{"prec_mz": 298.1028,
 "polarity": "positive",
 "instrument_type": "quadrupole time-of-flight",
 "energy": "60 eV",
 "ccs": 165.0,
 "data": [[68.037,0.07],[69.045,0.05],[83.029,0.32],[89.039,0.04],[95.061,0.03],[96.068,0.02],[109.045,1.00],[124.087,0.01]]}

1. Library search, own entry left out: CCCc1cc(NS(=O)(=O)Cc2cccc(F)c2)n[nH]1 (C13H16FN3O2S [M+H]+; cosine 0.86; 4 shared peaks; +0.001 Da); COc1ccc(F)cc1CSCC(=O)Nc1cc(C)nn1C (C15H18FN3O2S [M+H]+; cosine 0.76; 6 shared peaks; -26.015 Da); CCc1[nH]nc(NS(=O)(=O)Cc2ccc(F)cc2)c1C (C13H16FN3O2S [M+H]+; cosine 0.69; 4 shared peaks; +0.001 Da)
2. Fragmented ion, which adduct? [M+H]+
3. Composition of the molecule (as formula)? C13H16FN3O2S
4. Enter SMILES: Cc1ccc(F)cc1S(=O)(=O)NCCCn1ccnc1
